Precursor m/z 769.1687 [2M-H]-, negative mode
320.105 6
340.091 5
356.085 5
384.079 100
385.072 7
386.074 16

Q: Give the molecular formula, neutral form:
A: C16H20ClN3O4S
Q: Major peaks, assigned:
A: 384.079 C16H19ClN3O4S-
Q: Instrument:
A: Bruker timsTOF Pro 2
Q: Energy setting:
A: 40 eV
Q: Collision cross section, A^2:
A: 265.0
